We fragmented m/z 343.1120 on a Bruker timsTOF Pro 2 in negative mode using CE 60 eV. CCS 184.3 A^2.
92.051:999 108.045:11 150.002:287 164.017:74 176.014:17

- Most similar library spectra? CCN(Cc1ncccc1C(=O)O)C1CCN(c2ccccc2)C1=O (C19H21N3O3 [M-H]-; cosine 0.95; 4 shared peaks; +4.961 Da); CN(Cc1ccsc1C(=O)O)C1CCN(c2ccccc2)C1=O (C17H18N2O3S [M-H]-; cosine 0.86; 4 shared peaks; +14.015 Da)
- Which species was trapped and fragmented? [M-H]-
- Deduce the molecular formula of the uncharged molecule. C18H20N2O3S
- Deduce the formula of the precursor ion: C18H19N2O3S-
- Sum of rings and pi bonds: 10
- Structure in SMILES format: CCN(Cc1ccsc1C(=O)O)C1CCN(c2ccccc2)C1=O
